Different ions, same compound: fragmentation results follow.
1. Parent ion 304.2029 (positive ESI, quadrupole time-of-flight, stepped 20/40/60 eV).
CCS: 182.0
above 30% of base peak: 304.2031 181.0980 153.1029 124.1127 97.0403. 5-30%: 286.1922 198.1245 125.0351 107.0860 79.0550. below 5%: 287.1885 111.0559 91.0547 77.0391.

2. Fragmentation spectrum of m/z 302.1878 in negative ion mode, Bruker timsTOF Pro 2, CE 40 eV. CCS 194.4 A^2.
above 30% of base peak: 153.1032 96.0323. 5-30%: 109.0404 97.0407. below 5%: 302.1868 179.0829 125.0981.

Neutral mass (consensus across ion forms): 303.1956 from 304.2029 as [M+H]+, 303.1951 from 302.1878 as [M-H]-
1. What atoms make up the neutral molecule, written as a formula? C17H25N3O2
2. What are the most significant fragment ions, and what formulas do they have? from the [M+H]+ precursor, 181.0980 C9H13N2O2+, 153.1029 C8H13N2O+, 125.0351 C5H5N2O2+, 124.1127 C8H14N+, 97.0403 C4H5N2O+
3. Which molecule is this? 2-[1-(2-methylpropyl)-5-oxo-2,5-dihydro-1H-pyrazol-3-yl]-N-{tricyclo[3.2.1.0,2,4]octan-3-yl}acetamide
4. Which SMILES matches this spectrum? CC(C)Cn1[nH]c(CC(=O)NC2C3C4CCC(C4)C23)cc1=O
